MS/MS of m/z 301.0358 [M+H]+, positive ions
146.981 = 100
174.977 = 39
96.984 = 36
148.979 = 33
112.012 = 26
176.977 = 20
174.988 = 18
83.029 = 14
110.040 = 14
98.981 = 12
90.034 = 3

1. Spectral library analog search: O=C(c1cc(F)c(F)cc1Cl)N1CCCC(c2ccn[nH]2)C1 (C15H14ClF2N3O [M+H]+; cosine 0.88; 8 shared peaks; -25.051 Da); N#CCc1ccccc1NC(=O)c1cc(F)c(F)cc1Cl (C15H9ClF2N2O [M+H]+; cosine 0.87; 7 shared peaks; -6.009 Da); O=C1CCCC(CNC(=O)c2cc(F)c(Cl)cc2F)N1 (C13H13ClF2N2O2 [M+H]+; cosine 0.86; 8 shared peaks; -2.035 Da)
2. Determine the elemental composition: C13H8ClF3N2O
3. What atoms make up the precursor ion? C13H9ClF3N2O+
4. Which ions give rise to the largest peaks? 174.977 C7H2ClF2O+; 112.012 C6H2F2+; 110.040 C6H5FN+; 90.034 C6H4N+
5. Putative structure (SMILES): O=C(NCc1ncccc1F)c1ccc(F)c(Cl)c1F
6. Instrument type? Bruker timsTOF Pro 2
7. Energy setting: 60 eV
8. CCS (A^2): 160.2
